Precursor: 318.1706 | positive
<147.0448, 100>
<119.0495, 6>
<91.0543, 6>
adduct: [M+H]+
neutral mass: 317.1627
candidate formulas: C13H26F3NO2S (-1.0 ppm), C18H23NO4 (+1.9 ppm), C16H22F3NO2 (+9.6 ppm); 26 CHNOPSFCl formulas within 10 ppm
formula: C18H23NO4
smiles: CCOC(=O)C1(NC(=O)c2ccc3c(c2)CCO3)CCCCC1
instrument: Bruker timsTOF Pro 2
collision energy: 40 eV
ccs: 176.1
